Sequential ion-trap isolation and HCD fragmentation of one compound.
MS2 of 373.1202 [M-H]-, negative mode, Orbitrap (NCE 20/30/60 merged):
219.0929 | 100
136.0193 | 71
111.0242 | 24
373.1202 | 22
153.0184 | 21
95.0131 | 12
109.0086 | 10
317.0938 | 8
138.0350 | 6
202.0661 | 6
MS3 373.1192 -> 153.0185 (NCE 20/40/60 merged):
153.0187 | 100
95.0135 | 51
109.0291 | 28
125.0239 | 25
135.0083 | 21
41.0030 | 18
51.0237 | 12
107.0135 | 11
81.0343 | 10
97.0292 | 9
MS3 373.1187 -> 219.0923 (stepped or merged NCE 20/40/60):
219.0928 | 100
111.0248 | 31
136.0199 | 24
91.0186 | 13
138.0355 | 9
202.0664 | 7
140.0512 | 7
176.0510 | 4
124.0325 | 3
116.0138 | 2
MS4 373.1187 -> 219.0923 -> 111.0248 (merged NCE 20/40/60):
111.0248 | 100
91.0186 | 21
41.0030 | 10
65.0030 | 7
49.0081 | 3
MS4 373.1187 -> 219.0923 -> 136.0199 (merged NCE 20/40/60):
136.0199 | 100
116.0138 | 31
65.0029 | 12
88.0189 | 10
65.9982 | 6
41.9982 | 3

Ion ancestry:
C19H18FN2O5- -(C12H13FN2O)-> C7H5O4-
{"formula": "C19H19FN2O5", "smiles": "O=c1cc(CO)oc(CN2CCC(c3noc4cc(F)ccc34)CC2)c1O"}
